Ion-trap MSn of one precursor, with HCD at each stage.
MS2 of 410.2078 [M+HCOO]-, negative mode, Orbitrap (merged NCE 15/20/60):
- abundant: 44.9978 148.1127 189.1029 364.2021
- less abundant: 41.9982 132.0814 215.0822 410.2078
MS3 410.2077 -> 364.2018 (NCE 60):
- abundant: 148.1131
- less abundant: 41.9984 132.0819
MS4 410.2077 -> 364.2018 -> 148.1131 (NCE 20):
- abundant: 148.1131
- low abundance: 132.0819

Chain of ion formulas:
C23H28N3O4- -(CH2O2)-> C22H26N3O2- -(C12H12N2O2)-> C10H14N-
formula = C22H27N3O2
smiles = CC(C)(C)c1ccc(NC(=O)NCC2CC(=O)N(c3ccccc3)C2)cc1
